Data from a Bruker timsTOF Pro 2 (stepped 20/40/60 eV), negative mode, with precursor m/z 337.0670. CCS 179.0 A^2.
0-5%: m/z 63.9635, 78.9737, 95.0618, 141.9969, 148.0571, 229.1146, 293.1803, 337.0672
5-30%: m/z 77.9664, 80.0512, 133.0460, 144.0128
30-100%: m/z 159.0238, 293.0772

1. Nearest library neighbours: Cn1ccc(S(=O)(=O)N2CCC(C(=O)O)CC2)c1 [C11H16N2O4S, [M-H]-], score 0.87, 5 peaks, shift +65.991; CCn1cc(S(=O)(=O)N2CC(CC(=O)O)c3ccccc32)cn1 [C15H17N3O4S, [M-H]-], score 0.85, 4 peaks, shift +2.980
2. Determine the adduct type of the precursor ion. [M-H]-
3. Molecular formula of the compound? C15H15FN2O4S
4. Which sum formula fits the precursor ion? C15H14FN2O4S-
5. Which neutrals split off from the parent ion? CO2 (carbon dioxide) to 293.0772
6. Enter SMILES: Cn1cc(S(=O)(=O)NC2CCc3cc(F)ccc32)cc1C(=O)O
